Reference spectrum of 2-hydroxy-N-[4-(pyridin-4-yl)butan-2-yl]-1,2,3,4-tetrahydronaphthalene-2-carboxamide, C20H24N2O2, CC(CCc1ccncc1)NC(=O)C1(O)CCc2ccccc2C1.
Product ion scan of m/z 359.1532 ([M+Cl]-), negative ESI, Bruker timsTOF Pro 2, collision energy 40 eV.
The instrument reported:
Large, >30%: [305.168 [C20H21N2O-]]
Medium, 5-30%: [149.108 [C9H13N2-],173.083]
Ion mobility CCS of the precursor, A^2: 190.2
